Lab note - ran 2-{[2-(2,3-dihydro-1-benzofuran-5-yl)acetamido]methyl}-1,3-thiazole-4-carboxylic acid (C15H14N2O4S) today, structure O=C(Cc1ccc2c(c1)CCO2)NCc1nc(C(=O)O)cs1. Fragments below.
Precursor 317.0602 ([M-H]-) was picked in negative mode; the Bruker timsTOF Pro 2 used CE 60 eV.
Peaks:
#mass  I  ion
70.9843  11
81.0457  3
86.0066  3  C3H4NS-
97.9942  34
112.0093  4
113.0176  100  C4H5N2S-
158.0369  4
Collision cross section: 172.6
